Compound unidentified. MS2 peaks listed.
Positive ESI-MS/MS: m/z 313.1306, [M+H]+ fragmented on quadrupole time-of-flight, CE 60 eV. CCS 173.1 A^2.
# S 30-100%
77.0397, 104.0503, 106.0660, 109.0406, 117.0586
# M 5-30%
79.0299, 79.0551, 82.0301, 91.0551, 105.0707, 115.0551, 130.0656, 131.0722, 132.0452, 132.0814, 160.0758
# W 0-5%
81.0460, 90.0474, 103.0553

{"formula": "C16H16N4O3", "smiles": "COc1cncc(C(=O)NC2CCN(c3ccccc3)C2=O)n1"}
